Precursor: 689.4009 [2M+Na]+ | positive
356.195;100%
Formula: C18H27N3O3
Instrument: Bruker timsTOF Pro 2
Collision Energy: 20 eV
Ccs: 285.1
